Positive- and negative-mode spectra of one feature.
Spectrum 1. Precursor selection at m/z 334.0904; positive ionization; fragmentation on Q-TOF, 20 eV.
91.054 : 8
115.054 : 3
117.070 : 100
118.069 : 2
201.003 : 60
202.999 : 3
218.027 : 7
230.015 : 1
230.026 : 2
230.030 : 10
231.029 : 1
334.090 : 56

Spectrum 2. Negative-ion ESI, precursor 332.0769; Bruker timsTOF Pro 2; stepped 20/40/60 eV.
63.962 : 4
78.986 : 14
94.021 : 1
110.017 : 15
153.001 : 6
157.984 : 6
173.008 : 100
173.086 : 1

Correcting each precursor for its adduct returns 333.0831 from 334.0904 as [M+H]+, 333.0842 from 332.0769 as [M-H]-.
formula: C17H16FNO3S
fragments: from the [M-H]- precursor, 173.008 C7H6FO2S-; 157.984 C6H3FO2S-; 153.001 C7H5O2S-; 78.986 CH3O2S-; 63.962 O2S-
smiles: CS(=O)(=O)c1ccc(F)c(C(=O)NCC2Cc3ccccc32)c1
